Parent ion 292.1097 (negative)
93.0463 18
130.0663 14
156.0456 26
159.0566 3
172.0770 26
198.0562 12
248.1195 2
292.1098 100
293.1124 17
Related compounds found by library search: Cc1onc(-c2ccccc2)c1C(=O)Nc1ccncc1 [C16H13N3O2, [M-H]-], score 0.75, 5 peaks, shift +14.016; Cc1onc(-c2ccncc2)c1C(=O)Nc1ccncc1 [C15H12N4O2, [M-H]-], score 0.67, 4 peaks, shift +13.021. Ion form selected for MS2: [M-H]-. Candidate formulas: C11H20ClF4NO (+0.1 ppm), C12H18F3N3S (-1.3 ppm), C17H15N3O2 (+1.9 ppm), C11H17F2N3O4 (-5.9 ppm); 28 CHNOPSFCl formulas within 10 ppm. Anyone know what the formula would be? C17H15N3O2. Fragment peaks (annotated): 198.0562 C12H8NO2-; 172.0770 C11H10NO-; 156.0456 C10H6NO-; 130.0663 C9H8N-; 93.0463 C5H5N2-. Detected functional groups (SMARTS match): amide, benzene ring, pyridine. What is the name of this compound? 5-methyl-3-(2-methylphenyl)-N-(pyridin-4-yl)-1,2-oxazole-4-carboxamide. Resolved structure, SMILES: Cc1ccccc1-c1noc(C)c1C(=O)Nc1ccncc1. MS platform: Bruker timsTOF Pro 2. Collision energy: 20 eV. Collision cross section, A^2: 170.1.
